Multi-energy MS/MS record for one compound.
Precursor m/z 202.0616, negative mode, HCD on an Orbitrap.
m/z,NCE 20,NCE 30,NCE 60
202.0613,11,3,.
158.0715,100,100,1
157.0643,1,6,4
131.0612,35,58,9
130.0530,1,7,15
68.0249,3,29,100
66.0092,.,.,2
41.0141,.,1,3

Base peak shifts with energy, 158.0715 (C9H8N3-) first, then 68.0249 (C2H2N3-) at the top of the ramp.
1. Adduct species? [M-H]-
2. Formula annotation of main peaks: 158.0715 C9H8N3-, 68.0249 C2H2N3-
3. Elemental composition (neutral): C10H9N3O2
4. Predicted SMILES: Cc1cc(-n2cncn2)ccc1C(=O)O
